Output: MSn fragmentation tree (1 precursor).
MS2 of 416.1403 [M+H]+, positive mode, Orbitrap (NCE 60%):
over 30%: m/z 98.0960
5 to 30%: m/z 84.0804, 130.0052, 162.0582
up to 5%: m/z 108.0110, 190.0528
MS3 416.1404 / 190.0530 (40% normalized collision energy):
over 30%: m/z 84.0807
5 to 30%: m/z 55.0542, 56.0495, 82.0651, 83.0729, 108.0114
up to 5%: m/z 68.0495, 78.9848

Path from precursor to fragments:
C18H27ClN3O4S+, minus C11H15ClN2O gives C7H12NO3S+
- Suggest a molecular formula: C18H26ClN3O4S
- Structural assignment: CS(=O)(=O)N1CCC(C(=O)N2CCC(COc3ccncc3Cl)CC2)CC1
- Compound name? 3-chloro-4-{[1-(1-methanesulfonylpiperidine-4-carbonyl)piperidin-4-yl]methoxy}pyridine
